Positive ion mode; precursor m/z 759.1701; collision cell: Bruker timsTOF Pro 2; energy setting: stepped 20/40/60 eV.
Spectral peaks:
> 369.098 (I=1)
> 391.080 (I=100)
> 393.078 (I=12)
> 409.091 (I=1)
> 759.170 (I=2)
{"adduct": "[2M+Na]+", "formula": "C18H16ClF3N2O"}
